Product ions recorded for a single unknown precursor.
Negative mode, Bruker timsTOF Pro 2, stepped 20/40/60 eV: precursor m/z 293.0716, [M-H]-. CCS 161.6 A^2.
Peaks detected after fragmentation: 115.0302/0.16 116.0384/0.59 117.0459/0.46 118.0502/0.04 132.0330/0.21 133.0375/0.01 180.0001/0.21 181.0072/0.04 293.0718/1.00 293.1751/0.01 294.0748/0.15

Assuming [M-H]-, what neutral mass results? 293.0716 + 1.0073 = 294.0789 Da.
The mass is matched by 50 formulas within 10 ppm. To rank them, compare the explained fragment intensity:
C12H14N4O3S +0.7 ppm, 92%
C8H13F2N6O2P -5.7 ppm, 89%
C12H11F5N2O -0.9 ppm, 87%
C9H15FN4O4S -3.2 ppm, 83%
C10H16FN2O5P +2.7 ppm, 81%
Best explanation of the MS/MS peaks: C12H14N4O3S (+0.7 ppm, RDBE 8).
Interpreting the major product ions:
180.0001 C7H4N2O2S-, loss of C5H9N2O
117.0459 C7H5N2-, loss of C5H8N2O3S
116.0384 C7H4N2-, loss of C5H9N2O3S
115.0302 C7H3N2-, loss of C5H10N2O3S
Matched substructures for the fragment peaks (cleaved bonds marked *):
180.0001 *S(=O)(=O)c1c[nH]c2ncccc12
117.0459 *c1c[nH]c2ncccc12
116.0384 *c1c[nH]c2ncccc12
115.0302 *c1c[nH]c2ncccc12
We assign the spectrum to 6-methyl-4-{1H-pyrrolo[2,3-b]pyridine-3-sulfonyl}piperazin-2-one, formula C12H14N4O3S, SMILES CC1CN(S(=O)(=O)c2c[nH]c3ncccc23)CC(=O)N1.
